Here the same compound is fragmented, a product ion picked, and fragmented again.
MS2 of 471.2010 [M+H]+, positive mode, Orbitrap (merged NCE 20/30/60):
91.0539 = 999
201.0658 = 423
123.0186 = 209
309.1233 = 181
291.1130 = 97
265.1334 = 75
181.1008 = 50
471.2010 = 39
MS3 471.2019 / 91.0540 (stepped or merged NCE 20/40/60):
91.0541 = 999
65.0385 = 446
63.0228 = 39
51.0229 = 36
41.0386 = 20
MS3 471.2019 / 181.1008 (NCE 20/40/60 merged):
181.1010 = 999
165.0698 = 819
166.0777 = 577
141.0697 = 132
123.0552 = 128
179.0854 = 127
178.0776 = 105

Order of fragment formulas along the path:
C27H27N4O4+, minus C20H20N4O4 gives C7H7+
1. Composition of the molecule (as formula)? C27H26N4O4
2. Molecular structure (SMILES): COc1ccc(NC(C)=O)cc1NC(=O)c1cn(Cc2ccccc2)nc1OCc1ccccc1
